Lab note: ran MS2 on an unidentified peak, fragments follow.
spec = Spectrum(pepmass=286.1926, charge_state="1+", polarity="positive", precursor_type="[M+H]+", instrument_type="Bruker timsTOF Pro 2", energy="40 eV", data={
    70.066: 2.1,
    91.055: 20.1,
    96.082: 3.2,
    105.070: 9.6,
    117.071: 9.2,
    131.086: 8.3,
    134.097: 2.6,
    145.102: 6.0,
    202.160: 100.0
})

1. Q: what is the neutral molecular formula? C17H23N3O
2. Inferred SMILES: Cc1noc(CN2CCCC(C)(c3ccccc3)CC2)n1
3. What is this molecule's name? 4-methyl-1-[(3-methyl-1,2,4-oxadiazol-5-yl)methyl]-4-phenylazepane
